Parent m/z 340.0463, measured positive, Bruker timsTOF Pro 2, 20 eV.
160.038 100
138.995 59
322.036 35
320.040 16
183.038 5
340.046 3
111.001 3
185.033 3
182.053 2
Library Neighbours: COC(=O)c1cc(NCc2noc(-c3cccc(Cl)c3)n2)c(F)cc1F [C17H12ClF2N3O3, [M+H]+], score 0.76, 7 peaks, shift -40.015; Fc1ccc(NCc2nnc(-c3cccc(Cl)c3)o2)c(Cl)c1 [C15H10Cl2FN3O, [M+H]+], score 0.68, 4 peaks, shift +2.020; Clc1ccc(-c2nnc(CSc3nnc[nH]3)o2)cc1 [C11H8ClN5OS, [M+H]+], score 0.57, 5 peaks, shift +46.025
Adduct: [M+H]+
Neutral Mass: 339.0386
Formula: C15H9ClF3N3O
Fragments: 322.036 C15H8ClF3N3+; 320.040 C15H9ClF2N3O+; 160.038 C7H5F3N+
Smiles: Clc1cccc(-c2nc(CNc3ccc(F)c(F)c3F)no2)c1
